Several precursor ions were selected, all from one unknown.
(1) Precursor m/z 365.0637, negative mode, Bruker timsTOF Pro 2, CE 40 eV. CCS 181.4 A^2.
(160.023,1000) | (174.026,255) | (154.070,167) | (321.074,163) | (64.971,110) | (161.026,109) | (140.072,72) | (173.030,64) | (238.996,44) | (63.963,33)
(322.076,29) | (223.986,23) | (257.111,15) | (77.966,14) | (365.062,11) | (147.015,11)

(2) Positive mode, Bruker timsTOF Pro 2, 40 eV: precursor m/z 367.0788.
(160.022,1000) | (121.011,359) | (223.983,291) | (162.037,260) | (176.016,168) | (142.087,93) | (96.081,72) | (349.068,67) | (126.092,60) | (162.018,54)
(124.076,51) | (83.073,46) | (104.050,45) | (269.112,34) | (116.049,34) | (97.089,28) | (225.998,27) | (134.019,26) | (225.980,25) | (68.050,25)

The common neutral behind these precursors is 366.0710 from 365.0637 as [M-H]-; 366.0715 from 367.0788 as [M+H]+.
Which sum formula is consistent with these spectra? C16H18N2O4S2
Exercise: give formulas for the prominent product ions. from the [M+H]+ precursor, 223.983 C9H6NO2S2+; 162.037 C9H8NS+; 160.022 C9H6NS+; 142.087 C7H12NO2+; 96.081 C6H10N+
In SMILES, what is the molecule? O=C(O)CC1CCCN(S(=O)(=O)c2csc(-c3ccccc3)n2)C1
